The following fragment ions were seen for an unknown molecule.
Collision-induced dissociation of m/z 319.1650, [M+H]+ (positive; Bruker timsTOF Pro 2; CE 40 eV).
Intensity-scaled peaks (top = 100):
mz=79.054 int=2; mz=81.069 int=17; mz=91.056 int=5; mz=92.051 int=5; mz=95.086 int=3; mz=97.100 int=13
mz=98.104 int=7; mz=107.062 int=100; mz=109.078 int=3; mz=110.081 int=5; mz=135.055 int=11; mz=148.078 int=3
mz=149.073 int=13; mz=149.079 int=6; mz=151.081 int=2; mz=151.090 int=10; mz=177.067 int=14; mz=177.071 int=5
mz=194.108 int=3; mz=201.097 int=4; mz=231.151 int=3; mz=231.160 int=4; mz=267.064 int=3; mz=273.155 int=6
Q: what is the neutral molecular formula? C17H22N2O4. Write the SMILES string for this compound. CC(=O)Nc1ccc(NC(=O)CC2(C(=O)O)CCCCC2)cc1.
